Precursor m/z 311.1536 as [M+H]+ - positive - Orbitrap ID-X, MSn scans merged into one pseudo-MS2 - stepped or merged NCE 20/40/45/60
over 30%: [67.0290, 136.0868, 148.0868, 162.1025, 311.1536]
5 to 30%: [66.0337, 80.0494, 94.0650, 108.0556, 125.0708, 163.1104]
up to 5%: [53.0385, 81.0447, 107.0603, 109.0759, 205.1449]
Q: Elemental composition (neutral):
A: C14H22N4O2S
Q: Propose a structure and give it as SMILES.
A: Cc1cc(C)nc(N2CC(CN(C)S(=O)(=O)C3CC3)C2)n1
